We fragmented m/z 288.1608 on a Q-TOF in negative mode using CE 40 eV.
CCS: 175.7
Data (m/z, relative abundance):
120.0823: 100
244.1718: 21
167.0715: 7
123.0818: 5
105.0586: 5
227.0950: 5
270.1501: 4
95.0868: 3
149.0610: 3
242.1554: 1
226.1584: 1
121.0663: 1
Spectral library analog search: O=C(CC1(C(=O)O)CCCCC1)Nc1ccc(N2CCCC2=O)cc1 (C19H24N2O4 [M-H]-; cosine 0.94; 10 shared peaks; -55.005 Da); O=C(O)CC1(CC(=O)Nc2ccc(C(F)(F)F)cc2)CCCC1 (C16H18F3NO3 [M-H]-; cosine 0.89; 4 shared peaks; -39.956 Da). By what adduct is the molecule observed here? [M-H]-. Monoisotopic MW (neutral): 289.1678. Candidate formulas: C17H23NO3 (+1.0 ppm), C15H25F2NS (+1.7 ppm), C7H21F2N7O3 (+2.4 ppm), C12H24ClN5O (+3.9 ppm); 11 CHNOPSFCl formulas within 10 ppm. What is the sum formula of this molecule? C17H23NO3. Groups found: carboxylic acid; amide; benzene ring. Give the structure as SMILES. CCc1cccc(NC(=O)CC2(C(=O)O)CCCCC2)c1.
